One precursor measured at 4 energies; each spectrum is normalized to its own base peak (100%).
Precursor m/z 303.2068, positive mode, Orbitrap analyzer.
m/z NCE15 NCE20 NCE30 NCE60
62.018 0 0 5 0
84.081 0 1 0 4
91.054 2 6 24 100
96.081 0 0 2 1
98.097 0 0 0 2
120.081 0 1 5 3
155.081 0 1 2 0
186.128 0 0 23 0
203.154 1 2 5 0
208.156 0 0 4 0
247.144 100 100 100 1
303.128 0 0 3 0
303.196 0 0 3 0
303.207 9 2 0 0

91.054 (C7H7+) becomes the base peak at high energy, while 247.144 (C14H19N2O2+) holds that role at low energy.
ADDUCT: [M+H]+
FRAGMENTS: 247.144 C14H19N2O2+, 186.128 C13H16N+, 91.054 C7H7+
FORMULA: C18H26N2O2
SMILES: CC(C)(C)OC(=O)N1CCCC12CN(Cc1ccccc1)C2
NAME: tert-butyl 2-benzyl-2,5-diazaspiro[3.4]octane-5-carboxylate
